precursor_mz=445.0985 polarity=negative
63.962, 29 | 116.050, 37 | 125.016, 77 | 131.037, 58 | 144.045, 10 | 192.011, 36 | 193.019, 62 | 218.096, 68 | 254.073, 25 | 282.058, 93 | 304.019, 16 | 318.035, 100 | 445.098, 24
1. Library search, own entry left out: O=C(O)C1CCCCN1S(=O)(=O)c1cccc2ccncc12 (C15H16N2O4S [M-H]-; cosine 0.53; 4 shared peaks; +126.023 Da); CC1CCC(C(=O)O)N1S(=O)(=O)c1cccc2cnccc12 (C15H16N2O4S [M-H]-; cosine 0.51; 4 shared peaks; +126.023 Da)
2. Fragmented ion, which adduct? [M-H]-
3. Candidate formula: C22H23ClN2O4S
4. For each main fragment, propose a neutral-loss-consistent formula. 318.035 C16H13ClNO2S-; 304.019 C15H11ClNO2S-; 116.050 C8H6N-; 63.962 O2S-
5. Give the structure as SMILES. O=C(Cn1cc(S(=O)(=O)Cc2ccccc2Cl)c2ccccc21)NCC1CCCO1
6. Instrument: Orbitrap ID-X
7. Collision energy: NCE 30%
